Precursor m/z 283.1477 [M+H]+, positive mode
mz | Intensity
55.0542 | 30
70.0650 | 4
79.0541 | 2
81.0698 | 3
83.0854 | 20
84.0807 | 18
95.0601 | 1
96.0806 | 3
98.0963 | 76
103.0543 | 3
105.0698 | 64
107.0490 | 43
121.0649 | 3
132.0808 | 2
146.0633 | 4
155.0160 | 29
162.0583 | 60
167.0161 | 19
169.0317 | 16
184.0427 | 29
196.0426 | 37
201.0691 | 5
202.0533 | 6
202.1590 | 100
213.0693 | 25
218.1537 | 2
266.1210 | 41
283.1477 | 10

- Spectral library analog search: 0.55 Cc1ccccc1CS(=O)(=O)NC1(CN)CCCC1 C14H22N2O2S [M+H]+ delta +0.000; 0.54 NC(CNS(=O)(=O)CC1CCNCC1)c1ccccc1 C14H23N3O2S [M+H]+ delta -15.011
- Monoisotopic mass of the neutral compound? 282.1402
- What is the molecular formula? C14H22N2O2S
- Identify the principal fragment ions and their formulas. 266.1210 C14H20NO2S+, 196.0426 C9H10NO2S+, 184.0427 C8H10NO2S+, 162.0583 C6H12NO2S+, 155.0160 C7H7O2S+, 105.0698 C8H9+, 98.0963 C6H12N+, 55.0542 C4H7+
- Neutral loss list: H3N (ammonia) to 266.1210
- Which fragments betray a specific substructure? 84.0807 = tetrahydropyridinium (piperidine type)
- Identify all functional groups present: primary amine, sulfonamide, benzene ring, piperidine
- Structural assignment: CC1CCCCN1S(=O)(=O)c1ccc(CCN)cc1
- Which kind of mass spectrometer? Orbitrap ID-X
- Energy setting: NCE 30
